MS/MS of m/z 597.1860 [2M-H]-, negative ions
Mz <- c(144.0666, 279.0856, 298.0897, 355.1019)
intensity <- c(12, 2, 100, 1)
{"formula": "C14H15F2NO4", "fragments": "298.0897 C14H14F2NO4-; 144.0666 C6H10NO3-", "smiles": "O=C(O)CC1COCCN1C(=O)Cc1c(F)cccc1F", "name": "2-{4-[2-(2,6-difluorophenyl)acetyl]morpholin-3-yl}acetic acid", "instrument": "Bruker timsTOF Pro 2", "collision_energy": "20 eV", "ccs": "232.4"}
